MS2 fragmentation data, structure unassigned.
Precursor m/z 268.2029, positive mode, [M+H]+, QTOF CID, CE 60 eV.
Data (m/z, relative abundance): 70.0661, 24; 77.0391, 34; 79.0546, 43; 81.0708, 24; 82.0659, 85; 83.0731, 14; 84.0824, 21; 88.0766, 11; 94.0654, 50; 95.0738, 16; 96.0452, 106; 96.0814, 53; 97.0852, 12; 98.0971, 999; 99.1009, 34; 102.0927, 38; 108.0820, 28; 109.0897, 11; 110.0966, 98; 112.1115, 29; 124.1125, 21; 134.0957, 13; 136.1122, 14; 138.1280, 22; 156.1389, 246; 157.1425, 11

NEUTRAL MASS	267.1947
FORMULA	C14H25N3O2
RDBE	4
NAME	1-[4-({[(3-methyl-1,2-oxazol-5-yl)methyl]amino}methyl)piperidin-1-yl]propan-2-ol
SMILES	Cc1cc(CNCC2CCN(CC(C)O)CC2)on1
